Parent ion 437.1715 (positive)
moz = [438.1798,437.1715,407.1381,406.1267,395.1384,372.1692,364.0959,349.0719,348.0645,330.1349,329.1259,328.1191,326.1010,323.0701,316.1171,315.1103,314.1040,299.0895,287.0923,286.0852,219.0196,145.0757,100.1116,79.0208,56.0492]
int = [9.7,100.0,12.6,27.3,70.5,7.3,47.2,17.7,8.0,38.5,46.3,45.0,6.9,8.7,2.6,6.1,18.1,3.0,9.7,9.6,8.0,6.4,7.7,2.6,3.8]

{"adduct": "[M]+", "candidate_formulas": "C14H27F4N5O4S (+0.1 ppm), C21H34Cl2FNOS (-0.4 ppm), C22H24ClN7O (-2.4 ppm); 85 CHNOPSFCl formulas within 5 ppm", "formula": "C22H24ClN7O", "fragments": "395.1384 C20H20ClN6O+, 364.0959 C19H15ClN5O+, 328.1191 C19H14N5O+", "groups": "amide; secondary amine; aniline nitrogen; benzene ring; piperazine; pyrimidine; aryl chloride", "smiles": "C1CN(c2ccc(Nc3ncc(Cl)c(Nc4ccccc4C(=O)NC)n3)cc2)CCN1", "instrument": "Orbitrap ID-X", "collision_energy": "merged NCE 20/30/60"}
